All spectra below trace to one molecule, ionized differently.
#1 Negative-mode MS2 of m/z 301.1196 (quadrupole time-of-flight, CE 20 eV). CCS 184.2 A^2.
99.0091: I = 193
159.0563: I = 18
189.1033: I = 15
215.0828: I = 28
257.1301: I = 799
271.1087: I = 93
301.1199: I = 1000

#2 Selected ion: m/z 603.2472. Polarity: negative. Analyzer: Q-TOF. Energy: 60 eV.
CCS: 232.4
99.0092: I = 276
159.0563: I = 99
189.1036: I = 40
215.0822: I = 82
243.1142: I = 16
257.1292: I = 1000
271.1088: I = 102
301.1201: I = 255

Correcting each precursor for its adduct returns 302.1269 from 301.1196 as [M-H]-, 302.1272 from 603.2472 as [2M-H]-.
Q: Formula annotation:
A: C16H18N2O4
Q: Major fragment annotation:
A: from the [M-H]- precursor, 271.1087 C15H15N2O3-; 257.1301 C15H17N2O2-; 99.0091 C4H3O3-
Q: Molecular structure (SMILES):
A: O=C(O)C1CC(=O)N(c2cccc(N3CCCCC3=O)c2)C1
